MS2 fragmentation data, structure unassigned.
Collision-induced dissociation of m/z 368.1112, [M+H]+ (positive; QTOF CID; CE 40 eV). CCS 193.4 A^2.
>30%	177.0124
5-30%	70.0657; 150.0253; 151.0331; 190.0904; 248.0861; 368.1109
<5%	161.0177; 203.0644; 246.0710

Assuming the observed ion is [M+H]+, M is 368.1112 - 1.0073 = 367.1039 Da.
We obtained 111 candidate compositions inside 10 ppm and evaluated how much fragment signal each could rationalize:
C11H16F3N7O2S +0.3 ppm, 100%
C14H26NO4PS2 -0.4 ppm, 100%
C16H21N3O3S2 +4.1 ppm, 100%
Parsimony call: C16H21N3O3S2 (+4.1 ppm, RDBE 8) beats C11H16F3N7O2S, which covers the fragments equally but needs more heteroatom kinds.
So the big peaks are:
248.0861 C12H14N3OS+, loss of C4H8O2S
246.0710 C12H12N3OS+, loss of C4H10O2S
190.0904 C8H16NO2S+, loss of C8H6N2OS
177.0124 C8H5N2OS+, loss of C8H17NO2S
151.0331 C7H7N2S+, loss of C9H15NO3S
150.0253 C7H6N2S+, loss of C9H16NO3S
70.0657 C4H8N+, loss of C12H14N2O3S2; pyrrolinium (proline/pyrrolidine immonium)
Here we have N-(1,3-benzothiazol-6-yl)-1-(butane-1-sulfonyl)pyrrolidine-2-carboxamide, C16H21N3O3S2, whose SMILES is CCCCS(=O)(=O)N1CCCC1C(=O)Nc1ccc2ncsc2c1.
